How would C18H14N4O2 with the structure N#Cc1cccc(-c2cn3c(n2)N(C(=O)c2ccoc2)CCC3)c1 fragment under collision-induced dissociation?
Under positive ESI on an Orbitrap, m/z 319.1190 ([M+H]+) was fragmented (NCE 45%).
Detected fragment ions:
95.0126 999 C5H3O2+
223.0978 71 C13H11N4+
224.1058 21
225.1135 119 C13H13N4+
291.1241 25 C17H15N4O+
319.1187 176 C18H15N4O2+
